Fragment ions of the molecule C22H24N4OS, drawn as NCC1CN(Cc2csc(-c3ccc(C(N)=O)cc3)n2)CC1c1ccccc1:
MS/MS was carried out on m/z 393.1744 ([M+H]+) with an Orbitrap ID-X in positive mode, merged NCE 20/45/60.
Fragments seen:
44.9792	14
70.9947	74
91.0540	6	C7H7+
131.0854	7	C10H11+
146.0963	6	C10H12N+
147.0551	16
217.0431	100	C11H9N2OS+
393.1742	48	C22H25N4OS+
